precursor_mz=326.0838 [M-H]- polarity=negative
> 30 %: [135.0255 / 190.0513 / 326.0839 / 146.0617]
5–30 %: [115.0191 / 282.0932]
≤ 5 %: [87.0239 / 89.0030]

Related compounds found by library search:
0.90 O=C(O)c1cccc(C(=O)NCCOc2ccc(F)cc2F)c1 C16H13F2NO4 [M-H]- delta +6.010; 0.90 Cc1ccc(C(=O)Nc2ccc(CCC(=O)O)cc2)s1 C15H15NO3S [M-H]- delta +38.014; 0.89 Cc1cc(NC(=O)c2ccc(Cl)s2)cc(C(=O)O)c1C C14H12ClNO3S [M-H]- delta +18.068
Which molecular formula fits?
C18H14FNO4
Give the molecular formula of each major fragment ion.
282.0932 C17H13FNO2-; 190.0513 C10H8NO3-; 146.0617 C9H8NO-; 135.0255 C8H4FO-; 115.0191 C8H3O-
What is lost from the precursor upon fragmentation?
CO2 (carbon dioxide) to 282.0932
Double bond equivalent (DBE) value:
12
Structure, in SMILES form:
Cc1cc(C)c(C(=O)O)cc1NC(=O)c1cc2cccc(F)c2o1
MS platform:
Bruker timsTOF Pro 2
CE:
stepped 20/40/60 eV
CCS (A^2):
177.9
